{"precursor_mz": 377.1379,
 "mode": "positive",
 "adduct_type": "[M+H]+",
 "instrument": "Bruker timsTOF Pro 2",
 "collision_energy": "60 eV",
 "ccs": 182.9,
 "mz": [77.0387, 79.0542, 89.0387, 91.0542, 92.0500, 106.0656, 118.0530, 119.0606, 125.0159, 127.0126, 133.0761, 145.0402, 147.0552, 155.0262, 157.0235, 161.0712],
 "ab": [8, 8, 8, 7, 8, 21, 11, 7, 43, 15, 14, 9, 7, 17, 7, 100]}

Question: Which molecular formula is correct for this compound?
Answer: C18H21ClN4O3
Question: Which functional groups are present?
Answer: amide, methoxy, benzene ring, pyrazole, aryl chloride
Question: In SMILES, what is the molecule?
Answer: COc1cccc(Cl)c1CC(=O)NCC1CCn2ncc(C(N)=O)c2C1
